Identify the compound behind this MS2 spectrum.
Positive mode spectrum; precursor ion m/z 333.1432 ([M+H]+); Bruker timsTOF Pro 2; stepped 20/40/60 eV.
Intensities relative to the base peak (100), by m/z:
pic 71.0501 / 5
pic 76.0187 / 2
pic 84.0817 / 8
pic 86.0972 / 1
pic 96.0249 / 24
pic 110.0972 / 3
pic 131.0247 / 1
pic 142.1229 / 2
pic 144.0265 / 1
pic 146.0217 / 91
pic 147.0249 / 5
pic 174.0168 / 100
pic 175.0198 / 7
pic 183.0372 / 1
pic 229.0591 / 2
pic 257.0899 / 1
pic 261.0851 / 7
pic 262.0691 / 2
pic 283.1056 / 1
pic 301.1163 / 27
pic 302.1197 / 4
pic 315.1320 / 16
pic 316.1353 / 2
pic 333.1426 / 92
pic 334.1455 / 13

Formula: C15H19F3N2O3
Name: 6-(methoxymethyl)-2,2-dimethyl-4-[2-(trifluoromethyl)pyridine-3-carbonyl]morpholine
Smiles: O(C)CC1CN(C(=O)c2cccnc2C(F)(F)F)CC(C)(C)O1
